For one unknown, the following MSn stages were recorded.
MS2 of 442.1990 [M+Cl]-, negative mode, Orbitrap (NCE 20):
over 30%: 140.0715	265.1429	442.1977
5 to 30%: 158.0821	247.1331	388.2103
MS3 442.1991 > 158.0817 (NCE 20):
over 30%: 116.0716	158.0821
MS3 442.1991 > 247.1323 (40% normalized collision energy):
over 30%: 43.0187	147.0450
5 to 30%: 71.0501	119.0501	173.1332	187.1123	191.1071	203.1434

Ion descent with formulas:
C22H33ClNO6- -(C15H21ClO3)-> C7H12NO3-
C22H33ClNO6- -(C7H14ClNO3)-> C15H19O3-
Chemical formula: C22H33NO6
What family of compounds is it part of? Organoheterocyclic compounds / Naphthofurans
NP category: Terpenoids > Sesquiterpenoids
Translate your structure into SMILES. CC(=O)NC(C(=O)OC1CCC(C)(C)C2CC=C3C(=O)OCC3(O)C12C)C(C)C
Library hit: Berkedrimane B
